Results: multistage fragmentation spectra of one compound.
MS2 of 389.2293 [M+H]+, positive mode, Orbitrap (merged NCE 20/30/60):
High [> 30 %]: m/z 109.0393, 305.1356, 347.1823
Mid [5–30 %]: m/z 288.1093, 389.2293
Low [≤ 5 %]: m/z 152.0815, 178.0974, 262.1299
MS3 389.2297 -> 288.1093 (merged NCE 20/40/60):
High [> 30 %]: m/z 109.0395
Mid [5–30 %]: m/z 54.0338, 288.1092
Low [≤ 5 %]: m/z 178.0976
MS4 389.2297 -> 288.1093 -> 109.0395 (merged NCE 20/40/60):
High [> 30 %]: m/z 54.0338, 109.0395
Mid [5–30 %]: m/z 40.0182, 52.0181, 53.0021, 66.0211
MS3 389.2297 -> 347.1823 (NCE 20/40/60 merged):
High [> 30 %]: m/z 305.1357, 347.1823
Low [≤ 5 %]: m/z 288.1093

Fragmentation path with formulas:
C19H29N6O3+ -(C6H15N)-> C13H14N5O3+ -(C8H9N3O2)-> C5H5N2O+
C19H29N6O3+ -(C3H6)-> C16H23N6O3+
1. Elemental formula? C19H28N6O3
2. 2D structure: c1cnn(C)c1C(=O)N1CCN(c2cc(=O)n(C(C)C)c(=O)n2C(C)C)CC1
